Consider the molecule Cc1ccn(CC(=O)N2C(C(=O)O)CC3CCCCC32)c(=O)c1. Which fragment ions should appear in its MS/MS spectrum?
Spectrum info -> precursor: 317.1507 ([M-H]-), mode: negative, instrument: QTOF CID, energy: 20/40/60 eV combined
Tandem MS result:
tall [over 30%]: 168.103 / 317.151. medium [5 to 30%]: 108.047 / 122.062 / 273.161. short [up to 5%]: 92.051 / 121.052 / 148.041 / 150.056 / 189.067 / 255.152 / 271.145.
CCS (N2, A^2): 181.3
